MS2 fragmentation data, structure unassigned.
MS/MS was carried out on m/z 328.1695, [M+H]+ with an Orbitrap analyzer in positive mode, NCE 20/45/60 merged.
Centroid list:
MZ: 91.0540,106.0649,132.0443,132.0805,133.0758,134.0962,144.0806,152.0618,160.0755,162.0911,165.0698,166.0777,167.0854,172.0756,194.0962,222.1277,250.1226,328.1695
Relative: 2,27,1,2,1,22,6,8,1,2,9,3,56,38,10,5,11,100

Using [M+H]+, the arithmetic 328.1695 - 1.0073 gives 327.1622 Da for M.
Formula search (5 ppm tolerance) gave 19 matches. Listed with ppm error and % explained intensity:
C23H21NO -0.3 ppm, 99%
C13H19F2N7O +0.9 ppm, 68%
C20H22FNO2 -3.8 ppm, 99%
C16H18FN7 +4.4 ppm, 74%
Parsimony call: C23H21NO (-0.3 ppm, RDBE 14) beats C20H22FNO2, which covers the fragments equally but needs more heteroatom kinds.
Identify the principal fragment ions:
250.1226 C17H16NO+, loss of benzene (C6H6)
172.0756 C11H10NO+, loss of C12H12
167.0854 C13H11+, loss of C10H11NO
134.0962 C9H12N+, loss of C14H10O
106.0649 C7H8N+, loss of C16H14O
Solution: 1-(diphenylacetyl)-1,2,3,4-tetrahydroquinoline (C23H21NO), SMILES C(=O)(C(c1ccccc1)c1ccccc1)N1CCCc2ccccc21.
